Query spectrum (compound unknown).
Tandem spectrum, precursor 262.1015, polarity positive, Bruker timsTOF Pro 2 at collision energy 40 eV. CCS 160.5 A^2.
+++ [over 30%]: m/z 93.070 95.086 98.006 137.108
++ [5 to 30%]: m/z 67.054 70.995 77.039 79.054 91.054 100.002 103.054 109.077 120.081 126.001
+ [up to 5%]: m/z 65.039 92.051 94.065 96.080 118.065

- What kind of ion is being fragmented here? [M+H]+
- Neutral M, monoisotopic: 261.0936
- Parent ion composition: C13H16N3OS+
- Determine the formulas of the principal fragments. 137.108 C8H13N2+; 98.006 C4H4NS+; 95.086 C7H11+; 93.070 C7H9+; 67.054 C5H7+
- Propose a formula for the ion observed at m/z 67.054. C5H7+
- Going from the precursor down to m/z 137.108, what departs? C5H3NOS
- Which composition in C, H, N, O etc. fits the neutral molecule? C13H15N3OS
- Anyone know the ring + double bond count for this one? 8
- Which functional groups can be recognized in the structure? thiazole
- Assigned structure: c1nc(Cc2nc(C3CCCC4CC43)no2)cs1
